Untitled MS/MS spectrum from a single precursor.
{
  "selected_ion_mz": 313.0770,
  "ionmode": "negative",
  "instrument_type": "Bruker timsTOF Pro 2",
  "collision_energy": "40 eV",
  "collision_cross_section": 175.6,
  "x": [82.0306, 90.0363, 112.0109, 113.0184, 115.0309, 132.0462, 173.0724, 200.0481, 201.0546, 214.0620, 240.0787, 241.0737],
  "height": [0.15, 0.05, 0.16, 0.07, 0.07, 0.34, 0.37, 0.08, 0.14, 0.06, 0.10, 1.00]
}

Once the [M-H]- adduct is accounted for, M = 313.0770 + 1.0073 = 314.0843 Da.
Of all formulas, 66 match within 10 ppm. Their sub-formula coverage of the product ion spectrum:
C15H14N4O2S +1.7 ppm, 100%
C14H16ClFN2O3 +3.0 ppm, 100%
C13H16FN2O4P +3.5 ppm, 100%
C13H19N2O3PS -3.6 ppm, 100%
C14H19ClN2O2S -4.1 ppm, 100%
Tie-break: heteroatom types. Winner C15H14N4O2S (+1.7 ppm, RDBE 11); runner-up C14H16ClFN2O3 needs more element kinds.
Reading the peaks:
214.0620 C11H8N3O2-, loss of C4H5NS
201.0546 C10H7N3O2-, loss of C5H6NS
200.0481 C10H6N3O2-, loss of C5H7NS
173.0724 C10H9N2O-, loss of C5H4N2OS
115.0309 C7H3N2-, loss of C8H10N2O2S
113.0184 C4H5N2S-, loss of C11H8N2O2
112.0109 C4H4N2S-, loss of C11H9N2O2
Which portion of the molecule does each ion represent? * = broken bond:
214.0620 *NC(=O)c1cc(C2CC2)nc2onc(C)c12
201.0546 *NC(=O)c1cc(C2CC2)nc2onc(*)c12
200.0481 *NC(=O)c1cc(C2CC2)nc2onc(*)c12
173.0724 *c1cc(C2CC2)nc2onc(C)c12
The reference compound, Cc1cnc(NC(=O)c2cc(C3CC3)nc3onc(C)c23)s1, has the formula C15H14N4O2S.
